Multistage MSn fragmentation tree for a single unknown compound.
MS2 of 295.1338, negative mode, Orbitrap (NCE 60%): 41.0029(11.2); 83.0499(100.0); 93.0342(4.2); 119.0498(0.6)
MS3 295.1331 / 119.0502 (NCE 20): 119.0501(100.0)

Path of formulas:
C19H19O3-, minus C11H12O2 gives C8H7O-
What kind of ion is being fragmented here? [M-H]-
Which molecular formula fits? C19H20O3
Predicted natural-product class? Shikimates and Phenylpropanoids / Diarylheptanoids
Propose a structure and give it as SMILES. C(=CC(=O)CCc1ccc(O)cc1)CCc1ccc(O)cc1
Proposed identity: Platyphyllenone
Source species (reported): Betula platyphylla, Alnus japonica, Betula papyrifera, Alnus rubra and 3 more
